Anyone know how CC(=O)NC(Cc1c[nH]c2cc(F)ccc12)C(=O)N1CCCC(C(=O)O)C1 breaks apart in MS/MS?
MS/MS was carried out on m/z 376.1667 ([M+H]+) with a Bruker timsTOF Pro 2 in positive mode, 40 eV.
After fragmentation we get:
177.083 (999) C10H10FN2+
130.087 (690) C6H12NO2+
112.076 (354) C6H10NO+
84.082 (194) C5H10N+
205.078 (193) C11H10FN2O+
219.093 (182) C12H12FN2O+
188.051 (165) C11H7FNO+
150.072 (138) C9H9FN+
187.067 (126) C11H8FN2+
160.057 (42) C10H7FN+
148.056 (42) C9H7FN+
201.084 (40) C12H10FN2+
